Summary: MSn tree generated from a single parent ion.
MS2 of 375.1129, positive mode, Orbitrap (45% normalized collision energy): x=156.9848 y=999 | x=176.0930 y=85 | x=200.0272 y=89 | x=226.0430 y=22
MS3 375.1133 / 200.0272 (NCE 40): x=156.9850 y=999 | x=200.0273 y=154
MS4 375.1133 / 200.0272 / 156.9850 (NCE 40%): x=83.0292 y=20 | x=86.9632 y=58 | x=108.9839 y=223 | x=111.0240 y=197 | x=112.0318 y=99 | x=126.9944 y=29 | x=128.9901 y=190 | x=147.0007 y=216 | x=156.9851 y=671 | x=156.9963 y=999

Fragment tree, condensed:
C17H17ClFN6O+, minus C8H9N5 gives C9H8ClFNO+, minus C2H5N gives C7H3ClFO+
1. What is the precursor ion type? [M+H]+
2. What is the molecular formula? C17H16ClFN6O
3. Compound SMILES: Cn1cnc2c(N3CCN(C(=O)c4ccc(Cl)cc4F)CC3)ncnc21
